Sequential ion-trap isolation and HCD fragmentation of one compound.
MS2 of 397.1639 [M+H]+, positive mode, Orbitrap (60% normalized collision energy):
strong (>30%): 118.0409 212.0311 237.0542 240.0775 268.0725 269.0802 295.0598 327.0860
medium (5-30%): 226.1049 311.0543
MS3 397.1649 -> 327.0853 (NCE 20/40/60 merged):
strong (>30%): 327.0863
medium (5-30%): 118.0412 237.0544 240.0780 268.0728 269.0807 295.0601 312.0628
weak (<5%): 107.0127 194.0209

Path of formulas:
C23H25O6+ -(C5H10)-> C18H15O6+
1. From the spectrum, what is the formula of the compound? C23H24O6
2. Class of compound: Phenylpropanoids and polyketides > Isoflavonoids > Isoflav-2-enes
3. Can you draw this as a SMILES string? CCCCCOC(=O)COc1ccc2c(=O)c(-c3ccccc3OC)coc2c1
